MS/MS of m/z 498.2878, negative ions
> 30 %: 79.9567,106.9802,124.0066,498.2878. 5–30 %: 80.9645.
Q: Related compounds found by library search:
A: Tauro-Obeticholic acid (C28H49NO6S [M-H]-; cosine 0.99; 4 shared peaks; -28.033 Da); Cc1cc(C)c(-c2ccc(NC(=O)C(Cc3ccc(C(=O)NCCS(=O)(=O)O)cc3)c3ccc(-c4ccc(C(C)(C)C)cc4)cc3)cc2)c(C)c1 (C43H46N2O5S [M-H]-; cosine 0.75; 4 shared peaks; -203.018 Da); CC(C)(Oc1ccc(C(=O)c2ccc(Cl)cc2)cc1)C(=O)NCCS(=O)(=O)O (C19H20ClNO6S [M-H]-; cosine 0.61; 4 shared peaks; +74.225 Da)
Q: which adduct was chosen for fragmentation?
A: [M-H]-
Q: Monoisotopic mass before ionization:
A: 499.2968
Q: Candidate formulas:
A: C19H42FN7O5S (-0.3 ppm), C18H40F2N9O3P (-1.8 ppm), C26H45NO6S (-3.4 ppm), C22H41F4N5OS (-3.4 ppm), C23H42FN7S2 (+4.7 ppm); 52 CHNOPSFCl formulas within 5 ppm
Q: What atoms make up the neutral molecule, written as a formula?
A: C26H45NO6S
Q: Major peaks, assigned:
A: 124.0066 C2H6NO3S-, 106.9802 C2H3O3S-, 80.9645 HO3S-, 79.9567 O3S-
Q: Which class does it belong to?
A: Steroids and steroid derivatives / Bile acids, alcohols and derivatives
Q: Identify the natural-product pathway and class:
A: Terpenoids > Steroids
Q: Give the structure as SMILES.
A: CC(CCC(=O)NCCS(=O)(=O)O)C1CCC2C3C(O)CC4CC(O)CCC4(C)C3CCC12C
Q: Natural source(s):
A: Homo sapiens
Q: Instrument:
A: Orbitrap ID-X
Q: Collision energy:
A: 60% (normalized)
